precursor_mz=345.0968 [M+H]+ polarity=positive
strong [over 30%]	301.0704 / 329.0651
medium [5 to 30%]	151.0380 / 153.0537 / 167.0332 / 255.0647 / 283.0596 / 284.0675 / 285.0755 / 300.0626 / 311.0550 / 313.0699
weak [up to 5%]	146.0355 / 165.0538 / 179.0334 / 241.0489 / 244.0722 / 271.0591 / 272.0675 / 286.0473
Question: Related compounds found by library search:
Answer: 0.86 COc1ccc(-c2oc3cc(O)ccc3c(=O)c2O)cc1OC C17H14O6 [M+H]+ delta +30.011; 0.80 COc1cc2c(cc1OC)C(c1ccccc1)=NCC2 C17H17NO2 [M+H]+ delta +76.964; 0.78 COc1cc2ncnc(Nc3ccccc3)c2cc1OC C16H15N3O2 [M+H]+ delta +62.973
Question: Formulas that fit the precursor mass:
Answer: C18H16O7 (-0.2 ppm), C16H18F2O4S (+0.4 ppm), C16H16ClF3N2O (-2.3 ppm), C17H19F3S2 (+4.3 ppm); 50 CHNOPSFCl formulas within 5 ppm
Question: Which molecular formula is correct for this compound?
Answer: C18H16O7
Question: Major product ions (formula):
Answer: 329.0651 C17H13O7+, 301.0704 C16H13O6+, 167.0332 C8H7O4+
Question: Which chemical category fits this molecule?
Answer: Phenylpropanoids and polyketides / Flavonoids
Question: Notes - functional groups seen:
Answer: phenol; methoxy; benzene ring
Question: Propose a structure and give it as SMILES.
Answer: COc1cc(O)c2c(=O)c(O)c(-c3ccc(OC)c(OC)c3)oc2c1
Question: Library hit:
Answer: Quercetin 3',4',7-trimethyl ether
Question: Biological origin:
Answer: Dasiphora fruticosa
Question: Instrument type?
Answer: Orbitrap ID-X
Question: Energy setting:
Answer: 60% (normalized)
